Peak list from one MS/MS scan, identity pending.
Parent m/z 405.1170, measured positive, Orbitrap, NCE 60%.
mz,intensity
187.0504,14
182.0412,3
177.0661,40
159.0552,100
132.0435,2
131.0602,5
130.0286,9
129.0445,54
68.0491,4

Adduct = [M+H]+
Formula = C19H15F3N4O3
Smiles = O=C(Cn1cnc2ccccc2c1=O)N1CC(Oc2ccnc(C(F)(F)F)c2)C1
